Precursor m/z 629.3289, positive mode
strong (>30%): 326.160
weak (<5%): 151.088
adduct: [2M+Na]+
neutral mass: 303.1695
formula: C15H21N5O2
rdbe: 8
name: 1-[2-(5-methyl-1,2,4-oxadiazol-3-yl)pyrrolidin-1-yl]-2-[1-(propan-2-yl)-1H-pyrazol-3-yl]ethan-1-one
smiles: Cc1nc(C2CCCN2C(=O)Cc2ccn(C(C)C)n2)no1
instrument: Bruker timsTOF Pro 2
collision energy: 40 eV
ccs: 234.4
